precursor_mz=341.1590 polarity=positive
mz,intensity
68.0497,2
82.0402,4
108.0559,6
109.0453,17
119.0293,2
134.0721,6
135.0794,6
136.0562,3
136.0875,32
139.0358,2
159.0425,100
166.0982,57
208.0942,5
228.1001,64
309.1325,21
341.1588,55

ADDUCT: [M+H]+
NEUTRAL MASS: 340.1511
FORMULA: C16H19F3N4O
PRECURSOR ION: C16H20F3N4O+
SMILES: COCc1nc2n(n1)CCCC2NCc1ccccc1C(F)(F)F
INSTRUMENT: Bruker timsTOF Pro 2
COLLISION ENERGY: 20/40/60 eV combined
CCS: 169.4
